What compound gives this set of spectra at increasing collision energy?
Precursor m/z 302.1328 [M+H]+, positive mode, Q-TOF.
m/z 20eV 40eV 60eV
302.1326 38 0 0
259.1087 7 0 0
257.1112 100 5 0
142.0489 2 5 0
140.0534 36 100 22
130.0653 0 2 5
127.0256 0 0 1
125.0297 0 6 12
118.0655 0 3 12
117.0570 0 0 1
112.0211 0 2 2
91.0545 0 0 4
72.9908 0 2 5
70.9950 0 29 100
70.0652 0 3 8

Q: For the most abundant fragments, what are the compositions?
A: 257.1112 C15H17N2S+, 140.0534 C7H10NS+, 125.0297 C6H7NS+, 118.0655 C8H8N+
Q: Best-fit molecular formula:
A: C16H19N3OS
Q: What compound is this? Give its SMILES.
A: CCCc1nc(CN2c3ccccc3CC2C(N)=O)cs1
